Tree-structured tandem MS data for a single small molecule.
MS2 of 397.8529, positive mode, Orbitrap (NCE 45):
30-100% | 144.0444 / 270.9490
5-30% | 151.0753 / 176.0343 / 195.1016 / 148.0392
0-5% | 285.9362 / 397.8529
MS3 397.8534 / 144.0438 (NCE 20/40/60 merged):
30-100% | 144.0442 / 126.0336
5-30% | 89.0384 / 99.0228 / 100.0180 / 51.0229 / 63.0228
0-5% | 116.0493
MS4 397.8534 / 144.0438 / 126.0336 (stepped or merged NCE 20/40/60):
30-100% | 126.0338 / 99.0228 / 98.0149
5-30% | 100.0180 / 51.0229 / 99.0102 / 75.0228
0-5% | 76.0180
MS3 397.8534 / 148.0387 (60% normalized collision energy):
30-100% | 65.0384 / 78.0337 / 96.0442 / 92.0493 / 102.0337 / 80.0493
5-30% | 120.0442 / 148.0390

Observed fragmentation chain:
C9H6I2NO+, minus I2 gives C9H6NO+, minus H2O gives C9H4N+
1. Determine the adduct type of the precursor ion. [M+H]+
2. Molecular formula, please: C9H5I2NO
3. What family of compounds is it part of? Quinolines and derivatives / Haloquinolines
4. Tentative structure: Oc1c(I)cc(I)c2cccnc12
5. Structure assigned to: iodoquinol
